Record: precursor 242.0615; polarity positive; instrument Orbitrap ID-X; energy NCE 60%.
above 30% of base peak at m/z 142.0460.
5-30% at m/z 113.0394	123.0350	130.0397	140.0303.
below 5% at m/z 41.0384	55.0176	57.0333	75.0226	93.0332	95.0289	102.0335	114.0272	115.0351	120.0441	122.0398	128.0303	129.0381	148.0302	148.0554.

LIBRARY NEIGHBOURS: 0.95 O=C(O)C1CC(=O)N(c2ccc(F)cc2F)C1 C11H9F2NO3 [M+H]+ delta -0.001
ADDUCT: [M+H]+
FORMULA: C11H9F2NO3
PRECURSOR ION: C11H10F2NO3+
FRAGMENTS: 142.0460 C7H6F2N+; 140.0303 C7H4F2N+; 128.0303 C6H4F2N+; 122.0398 C7H5FN+; 95.0289 C6H4F+
RDBE: 7
SMILES: O=C(O)C1CC(=O)N(c2c(F)cccc2F)C1
